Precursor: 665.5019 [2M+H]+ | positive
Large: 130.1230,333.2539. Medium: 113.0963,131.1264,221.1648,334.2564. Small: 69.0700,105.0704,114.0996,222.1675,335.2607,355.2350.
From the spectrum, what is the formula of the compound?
C20H32N2O2
Assign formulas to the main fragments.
333.2539 C20H33N2O2+, 221.1648 C13H21N2O+, 130.1230 C7H16NO+, 113.0963 C7H13O+, 69.0700 C5H9+
Predicted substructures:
urea, benzene ring
Give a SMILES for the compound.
CC1CC(NC(=O)NC(Cc2ccccc2)C(C)(C)C)CC(C)O1
MS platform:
Bruker timsTOF Pro 2
Collision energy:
40 eV
Collision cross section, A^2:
268.4
